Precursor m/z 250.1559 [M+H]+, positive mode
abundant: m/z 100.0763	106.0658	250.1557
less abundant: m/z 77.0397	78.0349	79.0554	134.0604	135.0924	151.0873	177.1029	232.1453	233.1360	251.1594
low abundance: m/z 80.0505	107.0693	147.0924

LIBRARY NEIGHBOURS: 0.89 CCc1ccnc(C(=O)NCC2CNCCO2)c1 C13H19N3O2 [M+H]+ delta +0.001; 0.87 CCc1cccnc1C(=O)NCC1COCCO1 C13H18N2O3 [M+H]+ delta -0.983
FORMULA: C13H19N3O2
FRAGMENTS: 232.1453 C13H18N3O+, 134.0604 C8H8NO+, 106.0658 C7H8N+, 100.0763 C5H10NO+, 78.0349 C5H4N+
NEUTRAL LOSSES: H2O (water) to 232.1453
SMILES: CCc1cccnc1C(=O)NCC1CNCCO1
INSTRUMENT: Bruker timsTOF Pro 2
COLLISION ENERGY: 20/40/60 eV combined
CCS: 159.9
